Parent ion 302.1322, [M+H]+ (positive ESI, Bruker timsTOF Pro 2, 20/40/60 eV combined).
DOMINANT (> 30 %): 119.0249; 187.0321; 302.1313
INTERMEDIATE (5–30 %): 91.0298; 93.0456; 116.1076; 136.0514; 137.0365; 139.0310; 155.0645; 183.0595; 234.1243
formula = C13H17F2N3O3
smiles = CC1(C)OCCC1NC(=O)Nc1ccc(OC(F)F)nc1
